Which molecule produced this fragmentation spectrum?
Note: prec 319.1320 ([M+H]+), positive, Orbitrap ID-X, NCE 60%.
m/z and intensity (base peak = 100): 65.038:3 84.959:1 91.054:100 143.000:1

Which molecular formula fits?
C16H19ClN4O
Top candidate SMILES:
Cn1ncc(Cl)c1C(=O)N1CCN(Cc2ccccc2)CC1
